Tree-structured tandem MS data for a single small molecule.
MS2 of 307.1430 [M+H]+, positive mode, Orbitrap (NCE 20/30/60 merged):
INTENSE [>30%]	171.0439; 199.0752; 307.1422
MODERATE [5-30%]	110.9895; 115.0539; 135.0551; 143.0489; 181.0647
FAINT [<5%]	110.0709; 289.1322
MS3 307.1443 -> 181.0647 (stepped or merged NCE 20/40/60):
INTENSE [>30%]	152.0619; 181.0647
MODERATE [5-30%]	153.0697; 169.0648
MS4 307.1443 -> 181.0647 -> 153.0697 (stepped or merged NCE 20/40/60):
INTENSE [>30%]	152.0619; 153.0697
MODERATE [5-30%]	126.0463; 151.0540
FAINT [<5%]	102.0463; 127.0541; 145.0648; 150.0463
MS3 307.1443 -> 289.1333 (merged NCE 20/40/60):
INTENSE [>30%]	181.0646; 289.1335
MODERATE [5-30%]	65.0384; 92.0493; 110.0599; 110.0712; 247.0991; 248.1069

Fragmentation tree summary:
C19H19N2O2+ -(C6H10N2O)-> C13H9O+ -(CO)-> C12H9+
C19H19N2O2+ -(H2O)-> C19H17N2O+
Question: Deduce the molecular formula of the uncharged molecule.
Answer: C19H18N2O2
Question: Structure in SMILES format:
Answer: c1cc(OCC)c(C(=O)Nc2cc(C)ccn2)c2ccccc12
